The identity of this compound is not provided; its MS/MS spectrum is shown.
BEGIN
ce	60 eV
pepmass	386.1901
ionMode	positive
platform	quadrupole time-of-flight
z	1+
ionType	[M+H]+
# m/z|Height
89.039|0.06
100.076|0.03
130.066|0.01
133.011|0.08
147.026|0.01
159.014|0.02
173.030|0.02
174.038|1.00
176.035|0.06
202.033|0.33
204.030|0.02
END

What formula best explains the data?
C21H27N3O2S
Connectivity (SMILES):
C1CCN(C(=O)c2cccc(-c3csc(C)n3)c2)CC1CN1CCOCC1
